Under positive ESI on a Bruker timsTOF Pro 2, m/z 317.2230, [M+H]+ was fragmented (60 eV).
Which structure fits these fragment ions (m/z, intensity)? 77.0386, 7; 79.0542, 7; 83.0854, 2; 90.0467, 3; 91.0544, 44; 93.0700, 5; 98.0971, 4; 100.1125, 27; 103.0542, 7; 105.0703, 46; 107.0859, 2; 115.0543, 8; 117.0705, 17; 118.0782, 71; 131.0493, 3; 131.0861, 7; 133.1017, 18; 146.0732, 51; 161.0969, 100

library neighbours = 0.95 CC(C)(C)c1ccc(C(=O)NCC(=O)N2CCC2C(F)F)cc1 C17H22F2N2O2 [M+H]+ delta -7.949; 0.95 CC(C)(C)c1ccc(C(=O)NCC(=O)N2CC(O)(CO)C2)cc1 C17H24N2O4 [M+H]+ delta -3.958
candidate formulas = C19H28N2O2 (+2.0 ppm), C17H33O3P (-3.2 ppm), C18H33ClO2 (-3.7 ppm); 12 CHNOPSFCl formulas within 10 ppm
formula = C19H28N2O2
fragments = 161.0969 C11H13O+; 146.0732 C10H10O+; 118.0782 C9H10+
smiles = CC(C)(C)c1ccc(C(=O)NCC(=O)N2CCCCCC2)cc1
name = N-[2-(azepan-1-yl)-2-oxoethyl]-4-tert-butylbenzamide
